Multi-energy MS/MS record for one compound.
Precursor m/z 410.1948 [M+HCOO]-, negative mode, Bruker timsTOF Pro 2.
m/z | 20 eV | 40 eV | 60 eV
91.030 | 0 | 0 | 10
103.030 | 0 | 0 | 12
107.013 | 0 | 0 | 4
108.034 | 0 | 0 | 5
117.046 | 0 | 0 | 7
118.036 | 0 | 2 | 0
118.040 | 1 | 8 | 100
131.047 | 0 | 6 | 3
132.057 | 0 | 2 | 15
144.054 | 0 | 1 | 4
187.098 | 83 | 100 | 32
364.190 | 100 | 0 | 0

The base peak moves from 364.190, C19H22N7O-, at the lowest energy to 118.040, C6H4N3-, at the highest.
Q: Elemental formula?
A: C19H23N7O
Q: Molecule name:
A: 4-(5-cyanopyridin-2-yl)-N-[1-(1-cyclopropylethyl)-1H-pyrazol-4-yl]piperazine-1-carboxamide
Q: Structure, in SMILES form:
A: CC(C1CC1)n1cc(NC(=O)N2CCN(c3ccc(C#N)cn3)CC2)cn1
